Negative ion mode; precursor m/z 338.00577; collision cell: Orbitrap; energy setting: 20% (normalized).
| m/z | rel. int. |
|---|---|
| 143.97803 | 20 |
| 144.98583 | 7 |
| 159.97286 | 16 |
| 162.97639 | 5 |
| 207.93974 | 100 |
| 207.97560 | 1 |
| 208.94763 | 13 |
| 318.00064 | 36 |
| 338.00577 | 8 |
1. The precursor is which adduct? [M-H]-
2. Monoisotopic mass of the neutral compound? 339.0144
3. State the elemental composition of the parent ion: C12H11ClF2NO4S-
4. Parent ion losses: FH (hydrogen fluoride) to 318.00064
5. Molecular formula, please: C12H12ClF2NO4S
6. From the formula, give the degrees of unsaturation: 6
7. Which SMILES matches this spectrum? O=C(NS(=O)(=O)c1c(Cl)ccc(F)c1F)C1CCCCO1
